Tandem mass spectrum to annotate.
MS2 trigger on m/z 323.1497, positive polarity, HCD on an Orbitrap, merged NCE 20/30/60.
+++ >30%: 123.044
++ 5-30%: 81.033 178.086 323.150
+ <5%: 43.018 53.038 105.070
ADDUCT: [M+H]+
NEUTRAL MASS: 322.1430
PRECURSOR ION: C18H19N4O2+
FRAGMENTS: 178.086 C10H12NO2+; 123.044 C7H7O2+; 81.033 C5H5O+
FORMULA: C18H18N4O2
RDBE: 12
GROUPS: amide, benzene ring, furan
SMILES: C(=O)(c1cc(C)oc1C)N1CC(n2cc(-c3ccccc3)nn2)C1
